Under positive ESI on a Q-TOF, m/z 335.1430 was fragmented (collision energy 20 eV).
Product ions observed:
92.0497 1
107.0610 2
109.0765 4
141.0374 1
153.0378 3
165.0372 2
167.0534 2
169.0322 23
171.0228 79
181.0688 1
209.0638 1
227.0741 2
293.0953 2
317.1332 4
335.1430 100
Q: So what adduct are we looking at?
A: [M+H]+
Q: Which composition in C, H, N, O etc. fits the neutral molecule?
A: C17H22N2O3S
Q: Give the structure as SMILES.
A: c1(C)cc(S(=O)(=O)NCc2ccccn2)c(OCCC)cc1C
